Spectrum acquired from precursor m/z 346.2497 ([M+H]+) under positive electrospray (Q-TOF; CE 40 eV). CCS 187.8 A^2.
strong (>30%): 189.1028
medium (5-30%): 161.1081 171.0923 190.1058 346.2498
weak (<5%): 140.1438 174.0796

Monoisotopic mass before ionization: 345.2416
Precursor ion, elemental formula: C20H32N3O2+
Which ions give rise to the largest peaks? 189.1028 C11H13N2O+; 171.0923 C11H11N2+; 161.1081 C10H13N2+; 140.1438 C9H18N+
Give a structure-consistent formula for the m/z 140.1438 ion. C9H18N+
Elemental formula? C20H31N3O2
Identify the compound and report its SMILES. C1C(C(=O)N2CCC(C(C)(C)C)C(O)C2)C(C)CN1c1ccccn1
